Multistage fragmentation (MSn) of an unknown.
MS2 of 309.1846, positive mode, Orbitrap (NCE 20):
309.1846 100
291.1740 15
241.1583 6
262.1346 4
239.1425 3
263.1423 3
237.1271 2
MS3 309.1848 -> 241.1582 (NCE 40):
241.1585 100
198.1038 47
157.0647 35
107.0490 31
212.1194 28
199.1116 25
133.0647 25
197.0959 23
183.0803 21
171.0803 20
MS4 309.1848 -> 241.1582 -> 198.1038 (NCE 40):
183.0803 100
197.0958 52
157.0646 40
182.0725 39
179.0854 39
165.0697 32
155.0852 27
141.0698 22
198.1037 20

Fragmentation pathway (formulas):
C21H25O2+ -(C4H4O)-> C17H21O+ -(C3H7)-> C14H14O+
1. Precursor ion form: [M+H]+
2. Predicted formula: C21H24O2
3. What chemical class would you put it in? Estrane steroids
4. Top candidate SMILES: C#CC1(O)CCC2C3CCC4=CC(=O)CCC4=C3C=CC21CC
5. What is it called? Gestrinone
